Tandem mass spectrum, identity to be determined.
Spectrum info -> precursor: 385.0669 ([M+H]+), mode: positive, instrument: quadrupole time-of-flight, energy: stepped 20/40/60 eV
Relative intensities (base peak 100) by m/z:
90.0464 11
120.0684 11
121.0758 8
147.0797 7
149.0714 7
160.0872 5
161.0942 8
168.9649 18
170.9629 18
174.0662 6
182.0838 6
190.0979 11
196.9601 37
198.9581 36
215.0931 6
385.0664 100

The [M+H]+ assignment implies a neutral mass of 385.0669 - 1.0073 = 384.0596 Da.
Allowing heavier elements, C18H17BrN4O fits at +2.7 ppm (RDBE 12).
Reading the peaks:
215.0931 C11H11N4O+, loss of C7H7Br
196.9601 C8H6BrO+, loss of C10H12N4
182.0838 C12H10N2+, loss of C6H8BrN2O
168.9649 C7H6Br+, loss of C11H12N4O
160.0872 C9H10N3+, loss of C9H8BrNO
90.0464 C7H6+, loss of C11H12BrN4O
Correct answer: Cc1ccc(Br)c(C(=O)Nc2ccc(-n3nc(C)cc3C)nc2)c1 with formula C18H17BrN4O
